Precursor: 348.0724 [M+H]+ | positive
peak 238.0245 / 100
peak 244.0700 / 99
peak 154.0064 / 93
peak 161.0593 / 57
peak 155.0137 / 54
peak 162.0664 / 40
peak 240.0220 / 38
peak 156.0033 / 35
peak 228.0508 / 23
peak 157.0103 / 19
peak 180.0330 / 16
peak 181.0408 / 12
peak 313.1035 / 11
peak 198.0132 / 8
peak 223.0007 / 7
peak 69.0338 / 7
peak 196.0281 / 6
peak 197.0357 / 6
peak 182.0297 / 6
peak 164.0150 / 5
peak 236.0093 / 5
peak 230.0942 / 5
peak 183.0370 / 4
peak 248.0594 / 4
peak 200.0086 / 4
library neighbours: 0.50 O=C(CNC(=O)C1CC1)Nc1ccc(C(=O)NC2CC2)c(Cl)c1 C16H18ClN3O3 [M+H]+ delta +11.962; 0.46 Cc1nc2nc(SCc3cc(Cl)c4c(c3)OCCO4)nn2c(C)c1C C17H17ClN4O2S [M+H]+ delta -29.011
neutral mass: 347.0648
formula: C14H13ClF3N3O2
precursor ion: C14H14ClF3N3O2+
rdbe: 8
smiles: FC(F)(F)COc1cc(Cl)ccc1NCc1noc(C2CC2)n1
instrument: Bruker timsTOF Pro 2
collision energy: 40 eV
ccs: 176.8
